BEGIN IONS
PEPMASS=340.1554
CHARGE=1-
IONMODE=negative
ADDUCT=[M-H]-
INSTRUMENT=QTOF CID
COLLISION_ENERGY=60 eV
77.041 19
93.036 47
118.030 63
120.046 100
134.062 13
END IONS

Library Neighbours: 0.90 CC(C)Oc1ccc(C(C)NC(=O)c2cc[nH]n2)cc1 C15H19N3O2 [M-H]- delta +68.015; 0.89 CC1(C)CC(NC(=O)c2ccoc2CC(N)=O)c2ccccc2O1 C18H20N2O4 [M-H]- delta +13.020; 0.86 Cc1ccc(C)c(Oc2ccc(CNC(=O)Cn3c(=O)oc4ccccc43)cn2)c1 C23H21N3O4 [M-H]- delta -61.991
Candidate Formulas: C20H23NO4 (-0.1 ppm), C12H27N3O6S (+1.8 ppm), C13H28FN3O2S2 (+5.8 ppm); 42 CHNOPSFCl formulas within 10 ppm
Formula: C20H23NO4
Fragments: 134.062 C8H8NO-; 93.036 C6H5O-; 77.041 C6H5-
Smiles: N(C(=O)CC(C)(C(=O)O)c1ccccc1)C(C)c1ccccc1OC
Name: 3-{[1-(2-methoxyphenyl)ethyl]carbamoyl}-2-methyl-2-phenylpropanoic acid
